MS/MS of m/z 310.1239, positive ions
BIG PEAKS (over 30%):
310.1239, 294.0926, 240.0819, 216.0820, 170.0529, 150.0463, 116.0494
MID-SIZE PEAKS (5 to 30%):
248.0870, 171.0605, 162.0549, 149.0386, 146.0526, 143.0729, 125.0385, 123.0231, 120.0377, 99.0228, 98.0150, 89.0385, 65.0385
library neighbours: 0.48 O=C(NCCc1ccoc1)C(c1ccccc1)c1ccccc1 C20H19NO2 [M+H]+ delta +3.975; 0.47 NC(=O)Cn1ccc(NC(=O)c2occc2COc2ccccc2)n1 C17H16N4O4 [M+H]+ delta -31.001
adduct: [M+H]+
formula: C19H16FNO2
precursor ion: C19H17FNO2+
fragments: 294.0926 C18H13FNO2+; 248.0870 C17H11FN+; 216.0820 C13H11FNO+; 143.0729 C10H9N+
smiles: CCc1c(O)cc(-c2ccc(F)cc2)n(-c2ccccc2)c1=O
instrument: Orbitrap ID-X, MSn scans merged into one pseudo-MS2
collision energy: merged NCE 20/40/60
